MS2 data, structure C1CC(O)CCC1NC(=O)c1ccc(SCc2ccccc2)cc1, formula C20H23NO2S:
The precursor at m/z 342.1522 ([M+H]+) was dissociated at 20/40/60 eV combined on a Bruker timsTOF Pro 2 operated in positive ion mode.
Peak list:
91.0545   100
342.1524   96
244.0795   52
227.0531   28
153.0249   21
135.9982   18
81.0700   16
123.0266   13
79.0544   8
110.0186   6
166.0327   5
108.0032   4
149.0056   2
324.1415   2
65.0390   2
